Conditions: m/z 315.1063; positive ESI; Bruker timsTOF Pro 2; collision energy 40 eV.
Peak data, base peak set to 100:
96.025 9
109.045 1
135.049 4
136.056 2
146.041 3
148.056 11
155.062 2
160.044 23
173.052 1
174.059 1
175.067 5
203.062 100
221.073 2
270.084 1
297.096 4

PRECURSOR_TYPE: [M+H]+. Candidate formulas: C15H19FO4S (+0.7 ppm), C16H12F2N4O (+3.5 ppm), C9H20FN4O3PS (+4.0 ppm), C13H16F2N4OS (-7.2 ppm), C11H21ClFN2O3P (+8.9 ppm); 54 CHNOPSFCl formulas within 10 ppm. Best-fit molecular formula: C16H12F2N4O. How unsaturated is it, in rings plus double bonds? 12. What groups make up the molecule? amide, benzene ring, pyridine, pyrazole, aryl fluoride. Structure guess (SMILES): Cc1cc(F)ccc1-n1ccc(C(=O)Nc2cccc(F)n2)n1. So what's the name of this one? 1-(4-fluoro-2-methylphenyl)-N-(6-fluoropyridin-2-yl)-1H-pyrazole-3-carboxamide.
